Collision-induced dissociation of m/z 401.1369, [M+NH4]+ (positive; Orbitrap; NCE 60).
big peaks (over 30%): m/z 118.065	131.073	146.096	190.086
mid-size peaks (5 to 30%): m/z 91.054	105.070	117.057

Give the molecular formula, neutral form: C20H18ClN3O3. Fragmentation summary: 190.086 C11H12NO2+; 146.096 C10H12N+; 131.073 C9H9N+; 118.065 C8H8N+; 117.057 C8H7N+; 105.070 C8H9+; 91.054 C7H7+. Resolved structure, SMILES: Clc1ccc2[nH]c(C(=O)NC(C)c3cccc(N4CCOC4=O)c3)cc2c1.
